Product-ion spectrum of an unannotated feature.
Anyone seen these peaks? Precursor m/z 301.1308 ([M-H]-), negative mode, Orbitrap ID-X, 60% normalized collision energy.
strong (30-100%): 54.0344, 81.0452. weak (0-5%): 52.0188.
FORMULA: C15H18N4O3
SMILES: Cc1c(NC(=O)c2c(C(=O)O)cnn2C)cccc1N(C)C
